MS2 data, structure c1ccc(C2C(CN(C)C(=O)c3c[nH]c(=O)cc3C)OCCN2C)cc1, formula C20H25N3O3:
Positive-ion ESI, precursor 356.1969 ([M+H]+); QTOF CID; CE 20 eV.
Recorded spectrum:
99.068 2 C5H9NO+
136.040 74 C7H6NO2+
178.123 13 C11H16NO+
179.082 6 C9H11N2O2+
190.123 60 C12H16NO+
193.098 4 C10H13N2O2+
221.165 55 C13H21N2O+
283.145 7 C17H19N2O2+
299.139 5 C17H19N2O3+
356.197 100 C20H26N3O3+
Ion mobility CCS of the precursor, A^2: 189.2
